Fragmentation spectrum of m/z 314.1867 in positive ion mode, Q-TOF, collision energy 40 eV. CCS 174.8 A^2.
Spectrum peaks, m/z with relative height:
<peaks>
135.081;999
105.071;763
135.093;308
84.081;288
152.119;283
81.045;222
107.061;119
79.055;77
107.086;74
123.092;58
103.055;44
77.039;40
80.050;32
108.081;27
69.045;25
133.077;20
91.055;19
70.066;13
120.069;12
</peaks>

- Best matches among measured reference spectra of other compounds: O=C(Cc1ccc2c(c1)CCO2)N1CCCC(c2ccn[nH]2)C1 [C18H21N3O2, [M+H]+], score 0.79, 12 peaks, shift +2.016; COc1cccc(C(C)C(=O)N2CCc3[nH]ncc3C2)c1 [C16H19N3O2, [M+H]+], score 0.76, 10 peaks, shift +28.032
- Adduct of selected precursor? [M+H]+
- Possible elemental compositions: C18H23N3O2 (+1.3 ppm), C13H26F3N3S (-1.7 ppm), C15H24FN3O3 (-2.4 ppm), C15H27ClF3N (+3.2 ppm); 26 CHNOPSFCl formulas within 10 ppm
- Formula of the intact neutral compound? C18H23N3O2
- Structure, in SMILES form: COc1ccc(C)cc1CC(=O)N1CCCCC1c1cn[nH]c1
